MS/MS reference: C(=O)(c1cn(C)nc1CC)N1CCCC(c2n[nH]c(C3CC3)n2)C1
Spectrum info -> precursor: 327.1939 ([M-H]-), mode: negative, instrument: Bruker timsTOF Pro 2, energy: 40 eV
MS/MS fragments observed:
m/z, Rel. Int. %, Annotation
327.1939, 100, C17H23N6O-
162.1036, 89, C9H12N3-
191.1302, 43, C10H15N4-
174.1032, 35, C10H12N3-
147.0806, 21, 
121.0647, 17, 
122.0720, 12, C6H8N3-
189.1140, 11, C10H13N4-
Collision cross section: 182.7
